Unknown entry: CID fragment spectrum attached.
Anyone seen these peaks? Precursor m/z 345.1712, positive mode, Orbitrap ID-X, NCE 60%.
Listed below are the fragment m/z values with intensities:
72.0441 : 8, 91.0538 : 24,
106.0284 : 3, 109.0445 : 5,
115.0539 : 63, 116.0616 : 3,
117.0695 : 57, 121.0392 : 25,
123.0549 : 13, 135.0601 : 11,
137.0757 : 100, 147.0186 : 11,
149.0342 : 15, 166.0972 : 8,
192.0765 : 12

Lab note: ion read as [M+H]+, so M = 345.1712 - 1.0073 = 344.1639 Da.
Within 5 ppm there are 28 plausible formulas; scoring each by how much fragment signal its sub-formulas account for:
C11H18F2N10O +1.8 ppm, 89%
C18H21FN4O2 -2.7 ppm, 100%
C11H21FN10S -4.7 ppm, 77%
The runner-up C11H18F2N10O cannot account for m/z 149.0342, which C18H21FN4O2 explains as C7H5N2O2+.
Chosen: C18H21FN4O2. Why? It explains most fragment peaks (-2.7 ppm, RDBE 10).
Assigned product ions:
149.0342 C7H5N2O2+, loss of C11H17FN2
137.0757 C9H10F+, loss of C9H12N4O2
123.0549 C6H7N2O+, loss of C12H15FN2O
121.0392 C6H5N2O+, loss of C12H17FN2O
117.0695 C9H9+, loss of C9H13FN4O2
115.0539 C9H7+, loss of C9H15FN4O2
91.0538 C7H7+, loss of C11H15FN4O2; benzyl/tropylium
Bond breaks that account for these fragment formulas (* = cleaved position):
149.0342 *C(=O)Nc1ccc(C(*)=O)cn1
137.0757 *C(C)c1ccc(F)cc1C
117.0695 *c1ccc(C(*)C)c(C)c1
115.0539 *c1ccc(C(*)C)c(C)c1
So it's Cc1cc(F)ccc1C(C)NC(=O)Nc1ccc(C(=O)N(C)C)cn1, which fits C18H21FN4O2.
